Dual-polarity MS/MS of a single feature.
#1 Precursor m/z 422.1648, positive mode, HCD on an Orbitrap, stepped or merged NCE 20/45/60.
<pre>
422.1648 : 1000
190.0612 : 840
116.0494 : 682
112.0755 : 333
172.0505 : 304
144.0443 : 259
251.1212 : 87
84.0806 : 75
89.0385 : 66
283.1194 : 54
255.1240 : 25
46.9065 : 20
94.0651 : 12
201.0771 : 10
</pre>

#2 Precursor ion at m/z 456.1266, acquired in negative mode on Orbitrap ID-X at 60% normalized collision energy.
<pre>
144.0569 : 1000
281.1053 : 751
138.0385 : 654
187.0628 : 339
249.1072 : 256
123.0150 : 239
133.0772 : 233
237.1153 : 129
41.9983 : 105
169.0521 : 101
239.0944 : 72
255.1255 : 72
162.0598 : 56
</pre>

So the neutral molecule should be 421.1575 from 422.1648 as [M+H]+, 421.1572 from 456.1266 as [M+Cl]-.
Formula: C22H23N5O2S
Fragments: from the [M+H]+ precursor, 251.1212 C13H19N2OS+, 172.0505 C9H6N3O+, 144.0443 C9H6NO+, 116.0494 C8H6N+, 112.0755 C6H10NO+
Name: N-[3-(METHYLSULFANYL)PHENYL]-1-[5-(PYRIDIN-4-YL)-1H-PYRAZOLE-3-CARBONYL]PIPERIDINE-4-CARBOXAMIDE
Smiles: CSc1cccc(NC(=O)C2CCN(C(=O)c3cc(-c4ccncc4)n[nH]3)CC2)c1
